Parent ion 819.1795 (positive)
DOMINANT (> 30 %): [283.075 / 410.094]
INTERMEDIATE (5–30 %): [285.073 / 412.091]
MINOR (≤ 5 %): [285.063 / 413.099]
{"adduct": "[2M+H]+", "neutral_mass": "409.0863", "formula": "C18H20ClN3O4S", "instrument": "Bruker timsTOF Pro 2", "collision_energy": "20 eV", "ccs": "279.3"}
